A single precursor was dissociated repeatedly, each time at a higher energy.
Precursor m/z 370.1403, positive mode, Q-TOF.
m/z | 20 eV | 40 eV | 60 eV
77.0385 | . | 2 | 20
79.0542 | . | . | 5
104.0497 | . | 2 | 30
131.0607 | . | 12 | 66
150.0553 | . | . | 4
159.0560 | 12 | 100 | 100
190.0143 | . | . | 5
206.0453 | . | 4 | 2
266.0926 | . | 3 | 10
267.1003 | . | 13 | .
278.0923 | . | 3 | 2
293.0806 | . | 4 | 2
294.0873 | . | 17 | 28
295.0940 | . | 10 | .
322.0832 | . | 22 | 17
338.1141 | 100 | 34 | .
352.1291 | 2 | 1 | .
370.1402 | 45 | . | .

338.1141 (C18H16N3O4+) dominates at low energy and 159.0560 (C9H7N2O+) at high energy.
ADDUCT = [M+H]+
FRAGMENTS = 338.1141 C18H16N3O4+, 322.0832 C17H12N3O4+, 294.0873 C16H12N3O3+, 266.0926 C15H12N3O2+, 159.0560 C9H7N2O+, 131.0607 C8H7N2+, 104.0497 C7H6N+, 77.0385 C6H5+
FORMULA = C19H19N3O5
SMILES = COC(=O)c1cc(OC)c(OC)cc1NC(=O)c1cn2ccc(C)cc2n1
